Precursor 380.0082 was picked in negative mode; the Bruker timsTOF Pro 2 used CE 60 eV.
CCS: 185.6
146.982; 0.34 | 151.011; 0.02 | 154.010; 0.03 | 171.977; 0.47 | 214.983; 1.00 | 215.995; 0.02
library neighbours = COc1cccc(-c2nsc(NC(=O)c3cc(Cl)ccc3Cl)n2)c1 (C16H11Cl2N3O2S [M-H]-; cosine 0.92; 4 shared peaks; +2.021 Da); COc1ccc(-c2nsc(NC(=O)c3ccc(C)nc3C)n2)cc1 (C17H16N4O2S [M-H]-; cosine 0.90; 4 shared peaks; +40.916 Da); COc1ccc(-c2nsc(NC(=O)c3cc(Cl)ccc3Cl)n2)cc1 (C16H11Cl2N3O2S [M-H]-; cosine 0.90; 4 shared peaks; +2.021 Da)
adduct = [M-H]-
neutral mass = 381.0150
formula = C16H10ClF2N3O2S
fragments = 171.977 C7HClF2N-, 146.982 C6H2ClF2-
groups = amide, methoxy, benzene ring, aryl fluoride, aryl chloride
smiles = COc1cccc(-c2nsc(NC(=O)c3cc(F)c(F)cc3Cl)n2)c1
name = 2-chloro-4,5-difluoro-N-[3-(3-methoxyphenyl)-1,2,4-thiadiazol-5-yl]benzamide
